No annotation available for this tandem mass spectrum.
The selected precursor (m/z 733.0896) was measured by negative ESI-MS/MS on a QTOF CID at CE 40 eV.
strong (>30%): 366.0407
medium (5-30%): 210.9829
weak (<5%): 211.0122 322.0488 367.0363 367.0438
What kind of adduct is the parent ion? [2M-H]-
Predicted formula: C16H15Cl2N3O3
Compound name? 1-[1-(3,4-dichlorophenyl)-1H-pyrazole-3-carbonyl]-3-methylpyrrolidine-3-carboxylic acid
Annotation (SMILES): CC1(C(=O)O)CCN(C(=O)c2ccn(-c3ccc(Cl)c(Cl)c3)n2)C1
